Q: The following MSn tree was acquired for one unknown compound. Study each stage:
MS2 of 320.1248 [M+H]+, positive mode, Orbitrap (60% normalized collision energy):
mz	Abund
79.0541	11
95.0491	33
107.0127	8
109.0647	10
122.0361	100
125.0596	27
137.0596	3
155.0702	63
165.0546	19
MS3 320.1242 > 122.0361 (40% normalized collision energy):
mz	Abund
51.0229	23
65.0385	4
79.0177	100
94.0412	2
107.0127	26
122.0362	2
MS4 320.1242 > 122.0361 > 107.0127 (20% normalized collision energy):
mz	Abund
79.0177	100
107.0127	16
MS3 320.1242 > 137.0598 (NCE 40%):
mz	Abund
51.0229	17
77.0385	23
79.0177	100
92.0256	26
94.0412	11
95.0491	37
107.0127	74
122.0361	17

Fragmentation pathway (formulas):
C15H18N3O5+ -(C8H12N3O3)-> C7H6O2+ -(CH3)-> C6H3O2+
C15H18N3O5+ -(C7H9N3O3)-> C8H9O2+
{"formula": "C15H17N3O5", "smiles": "COc1cc(OC)cc(C(=O)N2CCC3(C2)NC(=O)NC3=O)c1"}
